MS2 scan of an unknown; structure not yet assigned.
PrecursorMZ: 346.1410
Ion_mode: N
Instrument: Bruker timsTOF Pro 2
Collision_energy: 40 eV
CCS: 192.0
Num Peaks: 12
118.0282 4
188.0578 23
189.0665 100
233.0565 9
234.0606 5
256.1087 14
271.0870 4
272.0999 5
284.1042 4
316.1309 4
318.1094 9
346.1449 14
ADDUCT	[M-H]-
NEUTRAL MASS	347.1481
PRECURSOR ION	C17H20N3O5-
FRAGMENTS	318.1094 C15H16N3O5-, 256.1087 C14H14N3O2-, 189.0665 C10H9N2O2-
NEUTRAL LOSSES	C2H4 (ethylene) to 318.1094
FORMULA	C17H21N3O5
RDBE	9
GROUPS	amide, alcohol, benzene ring, morpholine, pyrimidine
SMILES	N1(C(=O)c2ccc3c(=O)n(CC)c(=O)[nH]c3c2)CC(C)OC(CO)C1
